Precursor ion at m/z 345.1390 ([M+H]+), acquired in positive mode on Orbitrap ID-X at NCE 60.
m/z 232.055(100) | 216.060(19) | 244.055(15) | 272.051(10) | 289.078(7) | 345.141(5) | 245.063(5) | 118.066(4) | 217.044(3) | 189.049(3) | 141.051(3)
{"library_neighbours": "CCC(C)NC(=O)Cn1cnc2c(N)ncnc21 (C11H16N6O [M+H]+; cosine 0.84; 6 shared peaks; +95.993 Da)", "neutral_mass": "344.1307", "candidate_formulas": "C12H15F3N8O (-1.1 ppm), C17H17F5N2 (+1.6 ppm), C17H20N4O2S (+3.0 ppm), C15H22FN2O4P (+4.7 ppm); 35 CHNOPSFCl formulas within 5 ppm", "formula": "C17H20N4O2S", "fragments": "272.051 C13H10N3O2S+, 244.055 C12H10N3OS+, 232.055 C11H10N3OS+", "groups": "amide; pyridine; thiophene; pyrimidine", "smiles": "CCC(C)NC(=O)Cn1cnc2c(sc3nc(C)cc(C)c32)c1=O"}
